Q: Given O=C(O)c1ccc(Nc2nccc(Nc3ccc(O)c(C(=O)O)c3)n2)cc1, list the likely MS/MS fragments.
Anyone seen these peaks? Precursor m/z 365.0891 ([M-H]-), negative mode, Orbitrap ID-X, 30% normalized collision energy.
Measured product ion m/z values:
117.0448 | 51; 277.1074 | 100 <C16H13N4O->; 321.0969 | 68 <C17H13N4O3->; 365.0869 | 15 <C18H13N4O5->
